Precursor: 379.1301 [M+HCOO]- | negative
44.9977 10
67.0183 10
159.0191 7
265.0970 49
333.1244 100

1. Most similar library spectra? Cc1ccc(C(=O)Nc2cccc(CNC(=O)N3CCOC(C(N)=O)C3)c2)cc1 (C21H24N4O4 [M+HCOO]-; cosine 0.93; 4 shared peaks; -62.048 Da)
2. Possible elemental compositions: C20H18N2O3 (+0.5 ppm), C9H23FN4O6S (-1.0 ppm), C10H16F2N8O3 (+1.7 ppm); 30 CHNOPSFCl formulas within 5 ppm
3. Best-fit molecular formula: C20H18N2O3
4. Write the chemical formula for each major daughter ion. 333.1244 C20H17N2O3-; 265.0970 C16H13N2O2-; 67.0183 C4H3O-
5. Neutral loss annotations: CH2O2 (formic acid from the adduct) to 333.1244
6. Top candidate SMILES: CCc1ccc(C(=O)Nc2cccc(NC(=O)c3ccco3)c2)cc1
7. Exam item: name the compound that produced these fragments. N-{3-[(4-ethylbenzoyl)amino]phenyl}-2-furamide
8. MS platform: Orbitrap ID-X
9. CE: stepped or merged NCE 15/20/60
